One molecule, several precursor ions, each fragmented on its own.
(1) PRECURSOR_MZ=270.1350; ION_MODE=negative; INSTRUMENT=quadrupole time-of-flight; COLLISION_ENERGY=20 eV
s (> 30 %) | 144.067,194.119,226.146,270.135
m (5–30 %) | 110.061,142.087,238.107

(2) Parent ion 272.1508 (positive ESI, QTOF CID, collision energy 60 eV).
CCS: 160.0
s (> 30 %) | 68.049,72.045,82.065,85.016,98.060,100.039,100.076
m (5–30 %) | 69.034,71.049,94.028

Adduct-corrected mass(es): 271.1423 from 270.1350 as [M-H]-, 271.1435 from 272.1508 as [M+H]+.
Formula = C13H21NO5
Fragments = from the [M-H]- precursor, 226.146 C12H20NO3-; 194.119 C11H16NO2-; 144.067 C6H10NO3-; 142.087 C7H12NO2-; 110.061 C6H8NO-
Smiles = COC1(CC(=O)N2CCC(OC)(C(=O)O)C2)CCC1
